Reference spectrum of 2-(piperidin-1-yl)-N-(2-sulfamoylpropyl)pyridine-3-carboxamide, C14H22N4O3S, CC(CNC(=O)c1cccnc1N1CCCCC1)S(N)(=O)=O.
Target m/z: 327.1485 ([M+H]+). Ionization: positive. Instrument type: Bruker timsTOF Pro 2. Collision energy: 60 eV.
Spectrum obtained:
strong (>30%): 133.077 161.072 171.092
medium (5-30%): 78.034 92.050 116.050 119.061 131.062 132.068 135.056 147.056 156.068
